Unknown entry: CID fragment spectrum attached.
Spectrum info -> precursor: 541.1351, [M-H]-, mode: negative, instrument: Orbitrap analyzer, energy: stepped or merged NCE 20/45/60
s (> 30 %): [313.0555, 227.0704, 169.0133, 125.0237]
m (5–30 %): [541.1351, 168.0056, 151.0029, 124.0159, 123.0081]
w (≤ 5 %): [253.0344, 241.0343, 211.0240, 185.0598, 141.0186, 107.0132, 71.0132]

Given [M-H]-, one obtains M = 541.1351 + 1.0073 = 542.1424 Da.
Mass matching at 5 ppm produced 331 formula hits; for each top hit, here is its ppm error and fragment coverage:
C27H26O12 -0.1 ppm, 100%
C23H22F4N4O7 -0.2 ppm, 100%
C21H19FN10O7 +0.3 ppm, 100%
C25H28F2O9S +0.3 ppm, 100%
Result: C27H26O12 (-0.1 ppm, RDBE 15). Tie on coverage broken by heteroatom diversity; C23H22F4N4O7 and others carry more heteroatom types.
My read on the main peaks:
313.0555 C13H13O9-, loss of C14H12O3
227.0704 C14H11O3-, loss of C13H14O9
169.0133 C7H5O5-, loss of C20H20O7; gallate
151.0029 C7H3O4-, loss of C20H22O8
125.0237 C6H5O3-, loss of C21H20O9
124.0159 C6H4O3-, loss of C21H21O9
123.0081 C6H3O3-, loss of C21H22O9
Pretty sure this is Resveratrol 4'-(6-galloylglucoside), C27H26O12, SMILES O=C(OCC1OC(Oc2ccc(C=Cc3cc(O)cc(O)c3)cc2)C(O)C(O)C1O)c1cc(O)c(O)c(O)c1.
Based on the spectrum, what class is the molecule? Stilbenes
